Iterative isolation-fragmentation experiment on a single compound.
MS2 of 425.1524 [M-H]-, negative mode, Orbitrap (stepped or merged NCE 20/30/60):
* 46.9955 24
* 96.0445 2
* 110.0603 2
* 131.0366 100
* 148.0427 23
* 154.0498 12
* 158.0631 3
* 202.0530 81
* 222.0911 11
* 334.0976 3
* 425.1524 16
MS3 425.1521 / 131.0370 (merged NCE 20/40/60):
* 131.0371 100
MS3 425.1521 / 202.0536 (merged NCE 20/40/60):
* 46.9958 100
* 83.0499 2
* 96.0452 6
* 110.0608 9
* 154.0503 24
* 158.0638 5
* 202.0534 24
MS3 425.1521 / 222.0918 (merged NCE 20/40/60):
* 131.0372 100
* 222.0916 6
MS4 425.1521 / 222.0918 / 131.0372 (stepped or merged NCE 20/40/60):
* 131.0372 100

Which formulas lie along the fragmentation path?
C23H25N2O4S-, minus C15H20NO3S gives C8H5NO-
C23H25N2O4S-, minus C15H13NO gives C8H12NO3S-
C23H25N2O4S-, minus C8H13NO3S gives C15H12NO-, minus C7H7 gives C8H5NO-
1. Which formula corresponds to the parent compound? C23H26N2O4S
2. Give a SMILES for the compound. CSCCC(NC(=O)CCn1ccc2ccc(OCc3ccccc3)cc21)C(=O)O
